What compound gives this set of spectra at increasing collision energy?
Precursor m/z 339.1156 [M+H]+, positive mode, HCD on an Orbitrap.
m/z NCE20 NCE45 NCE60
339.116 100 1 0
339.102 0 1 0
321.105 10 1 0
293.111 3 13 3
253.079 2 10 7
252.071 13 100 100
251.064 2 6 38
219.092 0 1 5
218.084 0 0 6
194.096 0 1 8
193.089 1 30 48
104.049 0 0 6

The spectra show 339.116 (C19H19N2O2S+) as the strongest signal at low energy, with 252.071 (C15H12N2S+) taking its place at high energy.
What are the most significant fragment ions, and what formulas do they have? 293.111 C18H17N2S+; 253.079 C15H13N2S+; 252.071 C15H12N2S+; 251.064 C15H11N2S+. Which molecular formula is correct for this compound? C19H18N2O2S. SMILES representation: CCC(Sc1nc(-c2ccccc2)c(-c2ccccc2)[nH]1)C(=O)O.
